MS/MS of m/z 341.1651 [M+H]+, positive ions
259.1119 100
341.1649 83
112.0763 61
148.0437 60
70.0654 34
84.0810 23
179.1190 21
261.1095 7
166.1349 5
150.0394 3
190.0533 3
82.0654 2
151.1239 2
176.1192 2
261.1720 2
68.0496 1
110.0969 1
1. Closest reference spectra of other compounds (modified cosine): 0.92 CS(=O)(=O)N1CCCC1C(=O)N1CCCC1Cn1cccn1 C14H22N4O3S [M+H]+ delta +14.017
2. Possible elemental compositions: C12H22F6N2O2 (-2.1 ppm), C15H24N4O3S (+2.7 ppm), C9H25N8O2PS (+5.7 ppm), C19H26ClFO2 (-8.0 ppm); 46 CHNOPSFCl formulas within 10 ppm
3. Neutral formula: C15H24N4O3S
4. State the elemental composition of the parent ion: C15H25N4O3S+
5. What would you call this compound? 1-{[1-(1-methanesulfonylpyrrolidine-2-carbonyl)pyrrolidin-2-yl]methyl}-4-methyl-1H-pyrazole
6. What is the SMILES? Cc1cnn(CC2CCCN2C(=O)C2CCCN2S(C)(=O)=O)c1
7. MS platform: Bruker timsTOF Pro 2
8. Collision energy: 20/40/60 eV combined
9. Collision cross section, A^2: 173.9
